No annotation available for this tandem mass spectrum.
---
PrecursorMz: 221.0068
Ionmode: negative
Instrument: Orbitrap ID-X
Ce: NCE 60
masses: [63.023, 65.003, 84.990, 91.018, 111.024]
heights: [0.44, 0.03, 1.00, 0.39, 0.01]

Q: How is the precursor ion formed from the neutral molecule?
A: [M-H]-
Q: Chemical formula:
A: C8H5F3O4
Q: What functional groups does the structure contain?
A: carboxylic acid; phenol; benzene ring; trifluoromethyl
Q: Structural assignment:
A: O=C(O)c1cc(O)cc(OC(F)(F)F)c1
Q: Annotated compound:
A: 3-hydroxy-5-(trifluoromethoxy)benzoic acid
